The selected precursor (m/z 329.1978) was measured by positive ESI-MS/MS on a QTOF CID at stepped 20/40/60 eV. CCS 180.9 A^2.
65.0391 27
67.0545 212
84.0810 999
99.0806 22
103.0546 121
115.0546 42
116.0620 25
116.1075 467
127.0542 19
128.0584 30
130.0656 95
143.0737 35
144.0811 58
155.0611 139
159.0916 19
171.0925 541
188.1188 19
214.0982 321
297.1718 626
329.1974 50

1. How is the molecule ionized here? [M+H]+
2. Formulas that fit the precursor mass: C18H24N4O2 (+1.8 ppm), C16H29N2O3P (-3.2 ppm), C10H28N6O4S (+3.8 ppm), C11H21FN10O (+6.5 ppm); 29 CHNOPSFCl formulas within 10 ppm
3. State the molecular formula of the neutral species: C18H24N4O2
4. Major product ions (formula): 297.1718 C17H21N4O+; 171.0925 C11H11N2+; 84.0810 C5H10N+
5. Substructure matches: methoxy; urea; benzene ring; pyrazole
6. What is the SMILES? n1cc(-c2cccc(CNC(=O)NCC3(OC)CCC3)c2)cn1C
